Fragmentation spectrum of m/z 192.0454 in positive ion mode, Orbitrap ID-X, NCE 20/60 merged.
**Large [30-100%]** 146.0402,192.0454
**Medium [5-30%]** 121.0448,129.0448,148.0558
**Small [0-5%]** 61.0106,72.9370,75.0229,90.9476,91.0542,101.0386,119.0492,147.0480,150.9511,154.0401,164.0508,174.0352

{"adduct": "[M+H]+", "neutral_losses": "CO2 (carbon dioxide) to 148.0558, CH2O2 (formic acid (or H2O + CO)) to 146.0402", "formula": "C10H6FNO2", "smiles": "O=C(O)c1cc(F)cc2ccncc12", "name": "6-fluoroisoquinoline-8-carboxylic acid"}
